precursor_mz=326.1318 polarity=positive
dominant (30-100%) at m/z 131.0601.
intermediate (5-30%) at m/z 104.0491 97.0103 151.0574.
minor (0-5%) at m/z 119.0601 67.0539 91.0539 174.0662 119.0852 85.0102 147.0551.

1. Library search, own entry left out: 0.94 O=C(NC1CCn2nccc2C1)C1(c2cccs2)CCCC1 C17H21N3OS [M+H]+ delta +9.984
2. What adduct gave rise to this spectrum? [M+H]+
3. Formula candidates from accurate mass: C10H23N5O3S2 (+0.9 ppm), C18H19N3OS (-1.1 ppm), C12H18F3N3O4 (-1.3 ppm), C7H19ClF3N7O2 (+1.3 ppm), C12H21ClF5NO (+4.1 ppm); 23 CHNOPSFCl formulas within 5 ppm
4. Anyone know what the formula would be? C18H19N3OS
5. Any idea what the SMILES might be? O=C(NCc1cnn2ccccc12)C1(c2cccs2)CCCC1
6. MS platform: Orbitrap ID-X
7. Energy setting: 60% (normalized)
